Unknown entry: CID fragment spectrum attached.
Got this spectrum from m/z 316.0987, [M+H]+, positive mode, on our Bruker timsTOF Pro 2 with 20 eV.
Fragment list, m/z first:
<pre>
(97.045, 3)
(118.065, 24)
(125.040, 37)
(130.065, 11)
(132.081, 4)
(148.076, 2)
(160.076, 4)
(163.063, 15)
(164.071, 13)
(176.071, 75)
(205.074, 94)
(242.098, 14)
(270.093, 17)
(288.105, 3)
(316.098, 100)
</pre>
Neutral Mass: 315.0907
Precursor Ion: C17H15FNO4+
Fragments: 270.093 C16H13FNO2+, 242.098 C15H13FNO+, 176.071 C10H10NO2+, 164.071 C9H10NO2+, 163.063 C9H9NO2+, 130.065 C9H8N+, 125.040 C7H6FO+, 118.065 C8H8N+
Neutral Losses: CH2O2 (formic acid (or H2O + CO)) to 270.093
Formula: C17H14FNO4
Rdbe: 11
Groups: carboxylic acid, amide, benzene ring, aryl fluoride
Smiles: c1(F)ccc(OCC(=O)N2CC(C(=O)O)c3ccccc32)cc1
